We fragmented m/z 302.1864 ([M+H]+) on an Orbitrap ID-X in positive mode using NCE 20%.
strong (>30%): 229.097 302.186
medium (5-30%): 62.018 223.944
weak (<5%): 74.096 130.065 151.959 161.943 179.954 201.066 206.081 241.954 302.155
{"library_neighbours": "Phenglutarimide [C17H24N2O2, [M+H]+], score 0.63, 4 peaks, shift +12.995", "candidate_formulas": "C17H23N3O2 (+0.3 ppm), C14H27ClF3N (+2.4 ppm), C12H24ClN7 (+3.2 ppm); 9 CHNOPSFCl formulas within 5 ppm", "formula": "C17H23N3O2", "neutral_losses": "C4H11N (diethylamine) to 229.097", "rdbe": "8", "smiles": "CCN(CC)CCCNC(=O)c1cc(-c2ccccc2)on1"}
